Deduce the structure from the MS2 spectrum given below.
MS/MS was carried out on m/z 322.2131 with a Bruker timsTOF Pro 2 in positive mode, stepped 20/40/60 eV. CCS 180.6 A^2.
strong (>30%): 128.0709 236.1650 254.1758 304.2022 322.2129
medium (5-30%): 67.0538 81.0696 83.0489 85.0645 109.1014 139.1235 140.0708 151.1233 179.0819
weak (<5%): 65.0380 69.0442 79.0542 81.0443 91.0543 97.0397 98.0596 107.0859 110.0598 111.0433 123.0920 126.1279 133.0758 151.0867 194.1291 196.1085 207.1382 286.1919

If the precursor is [M+H]+, then M = 322.2131 - 1.0073 = 321.2058 Da.
10 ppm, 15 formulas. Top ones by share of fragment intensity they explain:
C17H27N3O3 +1.8 ppm, 85%
C11H28N7O2P +5.0 ppm, 64%
C10H24FN9O2 +6.6 ppm, 55%
Fragment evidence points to C17H27N3O3; deviation +1.8 ppm, 6 rings plus double bonds.
Formulas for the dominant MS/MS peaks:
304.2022 C17H26N3O2+, loss of water (H2O)
254.1758 C14H24NO3+, loss of C3H4N2
236.1650 C14H22NO2+, loss of C3H6N2O
140.0708 C7H10NO2+, loss of C10H18N2O
128.0709 C6H10NO2+, loss of C11H18N2O
109.1014 C8H13+, loss of C9H15N3O3
83.0489 C5H7O+, loss of C12H21N3O2
81.0696 C6H9+, loss of C11H19N3O3
67.0538 C5H7+, loss of C12H21N3O3
Explained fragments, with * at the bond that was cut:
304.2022 *C1(CNC(=O)C2OCCC2Cn2ccnc2)CCCCCC1
254.1758 *CC1CCOC1C(=O)NCC1(O)CCCCCC1
236.1650 *CC1CCOC1C(=O)NCC1(*)CCCCCC1
140.0708 *CNC(=O)C1OCCC1C*
Formula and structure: C17H27N3O3; O=C(NCC1(O)CCCCCC1)C1OCCC1Cn1ccnc1
